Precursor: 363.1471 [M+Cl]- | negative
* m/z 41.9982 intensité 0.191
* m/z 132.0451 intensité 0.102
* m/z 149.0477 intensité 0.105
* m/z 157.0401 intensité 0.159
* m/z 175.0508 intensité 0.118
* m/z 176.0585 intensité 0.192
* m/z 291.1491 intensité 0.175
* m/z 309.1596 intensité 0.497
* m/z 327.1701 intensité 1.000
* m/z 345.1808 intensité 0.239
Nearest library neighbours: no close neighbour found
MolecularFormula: C19H24N2O3
Annotate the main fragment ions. 327.1701 C19H23N2O3-, 309.1596 C19H21N2O2-, 176.0585 C9H8N2O2-
What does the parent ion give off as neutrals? ClH (hydrogen chloride) to 327.1701
Which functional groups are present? amide; phenol; alcohol; secondary amine; benzene ring
Can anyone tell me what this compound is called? labetalol
Structural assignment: CC(CCc1ccccc1)NCC(O)c1ccc(O)c(C(N)=O)c1
Instrument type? Orbitrap ID-X, MSn scans merged into one pseudo-MS2
Which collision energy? NCE 15/20/40/60 merged
